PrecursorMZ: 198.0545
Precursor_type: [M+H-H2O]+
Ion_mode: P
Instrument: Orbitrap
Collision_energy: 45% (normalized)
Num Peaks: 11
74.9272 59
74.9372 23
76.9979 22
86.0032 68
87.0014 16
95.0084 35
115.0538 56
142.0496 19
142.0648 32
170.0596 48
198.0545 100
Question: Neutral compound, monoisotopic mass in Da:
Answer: 215.0582
Question: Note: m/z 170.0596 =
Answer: C11H8NO+
Question: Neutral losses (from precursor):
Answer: CO (carbon monoxide) to 170.0596
Question: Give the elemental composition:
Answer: C12H9NO3
Question: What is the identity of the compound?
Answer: 3-phenoxypyridine-4-carboxylic acid
Question: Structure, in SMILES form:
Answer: c1(C(=O)O)ccncc1Oc1ccccc1
